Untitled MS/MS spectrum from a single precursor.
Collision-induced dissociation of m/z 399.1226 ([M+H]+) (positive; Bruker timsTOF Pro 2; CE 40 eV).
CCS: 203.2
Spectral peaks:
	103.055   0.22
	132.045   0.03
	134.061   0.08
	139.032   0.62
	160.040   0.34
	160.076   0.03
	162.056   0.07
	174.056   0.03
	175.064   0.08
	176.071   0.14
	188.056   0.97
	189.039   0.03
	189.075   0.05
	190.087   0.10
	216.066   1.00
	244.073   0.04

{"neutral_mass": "398.1146", "precursor_ion": "C20H20ClN4O3+", "fragments": "244.073 C12H10N3O3+; 189.075 C9H9N4O+; 139.032 C8H8Cl+; 134.061 C8H8NO+; 103.055 C8H7+", "formula": "C20H19ClN4O3", "rdbe": "13", "groups": "amide; benzene ring; aryl chloride", "smiles": "Cc1c(C(=O)NC(C)c2cccc(Cl)c2)nnn1-c1ccc2c(c1)OCCO2"}
